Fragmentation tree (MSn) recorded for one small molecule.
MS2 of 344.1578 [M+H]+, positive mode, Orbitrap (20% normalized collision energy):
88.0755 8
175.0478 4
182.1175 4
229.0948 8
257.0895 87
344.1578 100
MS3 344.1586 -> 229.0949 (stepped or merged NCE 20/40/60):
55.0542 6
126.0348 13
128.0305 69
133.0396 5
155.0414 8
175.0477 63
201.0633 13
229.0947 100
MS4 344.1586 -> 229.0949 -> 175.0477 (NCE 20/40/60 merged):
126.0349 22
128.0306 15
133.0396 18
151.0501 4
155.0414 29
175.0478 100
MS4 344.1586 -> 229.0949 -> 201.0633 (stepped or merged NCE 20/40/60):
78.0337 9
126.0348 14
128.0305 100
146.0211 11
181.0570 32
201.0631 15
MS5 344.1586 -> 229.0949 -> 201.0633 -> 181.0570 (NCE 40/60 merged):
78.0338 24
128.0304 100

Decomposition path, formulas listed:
C16H21F3N3O2+ -(C5H9NO2)-> C11H12F3N2+ -(C4H6)-> C7H6F3N2+
C16H21F3N3O2+ -(C5H9NO2)-> C11H12F3N2+ -(C2H4)-> C9H8F3N2+ -(FH)-> C9H7F2N2+
FORMULA: C16H20F3N3O2
SMILES: O=C(C1CCN(c2ncccc2C(F)(F)F)CC1)N1CCOCC1
NAME: 4-{1-[3-(trifluoromethyl)pyridin-2-yl]piperidine-4-carbonyl}morpholine
